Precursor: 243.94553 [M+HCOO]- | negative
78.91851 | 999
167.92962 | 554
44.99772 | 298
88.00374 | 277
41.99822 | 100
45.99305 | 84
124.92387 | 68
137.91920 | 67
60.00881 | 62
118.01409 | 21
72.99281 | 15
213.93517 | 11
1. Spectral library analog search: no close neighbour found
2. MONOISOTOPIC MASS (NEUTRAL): 198.9480
3. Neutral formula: C3H6BrNO4
4. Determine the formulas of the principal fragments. 167.92962 C2H3BrNO3-; 137.91920 CHBrNO2-; 88.00374 C2H2NO3-; 78.91851 Br-; 60.00881 CH2NO2-; 45.99305 NO2-; 41.99822 CNO-
5. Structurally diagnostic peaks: 78.91851 = bromide
6. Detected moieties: alcohol, nitro
7. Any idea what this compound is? bronopol
8. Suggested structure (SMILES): O=[N+]([O-])C(Br)(CO)CO
9. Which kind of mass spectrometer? Orbitrap ID-X, MSn scans merged into one pseudo-MS2
10. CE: merged NCE 15/20/40/60
